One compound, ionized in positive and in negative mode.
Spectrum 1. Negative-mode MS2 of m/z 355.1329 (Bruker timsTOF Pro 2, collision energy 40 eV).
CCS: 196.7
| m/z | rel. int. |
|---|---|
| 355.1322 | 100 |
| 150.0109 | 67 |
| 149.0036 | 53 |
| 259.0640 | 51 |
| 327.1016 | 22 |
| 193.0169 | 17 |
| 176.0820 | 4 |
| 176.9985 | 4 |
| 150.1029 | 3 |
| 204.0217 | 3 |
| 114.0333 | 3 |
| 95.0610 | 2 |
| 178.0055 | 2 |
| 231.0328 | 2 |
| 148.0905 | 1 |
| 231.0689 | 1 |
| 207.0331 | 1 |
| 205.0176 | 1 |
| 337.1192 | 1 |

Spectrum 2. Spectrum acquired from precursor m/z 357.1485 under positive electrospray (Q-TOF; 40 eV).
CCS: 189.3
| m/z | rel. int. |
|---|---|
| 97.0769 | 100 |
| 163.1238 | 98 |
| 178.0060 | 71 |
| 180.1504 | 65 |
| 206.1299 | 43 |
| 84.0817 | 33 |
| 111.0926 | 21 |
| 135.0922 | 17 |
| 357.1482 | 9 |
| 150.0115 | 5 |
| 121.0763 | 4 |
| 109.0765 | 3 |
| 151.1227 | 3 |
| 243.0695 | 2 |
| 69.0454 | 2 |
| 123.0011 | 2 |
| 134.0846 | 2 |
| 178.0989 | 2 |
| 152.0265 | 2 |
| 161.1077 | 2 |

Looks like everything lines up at 356.1402 from 355.1329 as [M-H]-; 356.1412 from 357.1485 as [M+H]+ neutral.
{"formula": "C19H21ClN4O", "fragments": "from the [M+H]+ precursor, 180.1504 C10H18N3+; 178.0060 C9H5ClNO+; 163.1238 C10H15N2+; 97.0769 C5H9N2+; 84.0817 C5H10N+", "smiles": "c1cn(CC)c(C2CCCCN2C(=O)c2cc3cc(Cl)ccc3[nH]2)n1"}
